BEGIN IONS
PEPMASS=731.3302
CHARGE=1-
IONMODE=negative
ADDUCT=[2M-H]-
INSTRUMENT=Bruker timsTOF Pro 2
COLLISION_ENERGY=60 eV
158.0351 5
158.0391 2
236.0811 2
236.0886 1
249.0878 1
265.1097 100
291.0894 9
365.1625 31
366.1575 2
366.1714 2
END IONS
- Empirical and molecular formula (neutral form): C20H22N4O3
- Deduce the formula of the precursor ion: C40H43N8O6-
- Fragment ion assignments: 365.1625 C20H21N4O3-; 291.0894 C16H11N4O2-; 265.1097 C15H13N4O-; 158.0351 C8H4N3O-
- Assigned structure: CC(C)(C)OC(=O)NCc1ccc(C(=O)Nc2cccc3cn[nH]c23)cc1
